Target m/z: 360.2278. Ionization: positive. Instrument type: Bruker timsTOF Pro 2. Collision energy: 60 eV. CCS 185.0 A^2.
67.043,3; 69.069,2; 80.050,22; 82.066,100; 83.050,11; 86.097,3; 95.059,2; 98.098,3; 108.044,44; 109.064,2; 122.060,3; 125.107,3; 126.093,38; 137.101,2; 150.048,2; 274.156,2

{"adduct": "[M+H]+", "candidate_formulas": "C18H31F2N3S (-0.4 ppm), C20H29N3O3 (-1.0 ppm), C20H32ClF2N (+3.9 ppm), C21H27F2N3 (+9.0 ppm); 26 CHNOPSFCl formulas within 10 ppm", "formula": "C20H29N3O3", "smiles": "C1CCCC1NC(=O)CC1CCN(C(=O)CCc2ccc(=O)[nH]c2)CC1"}
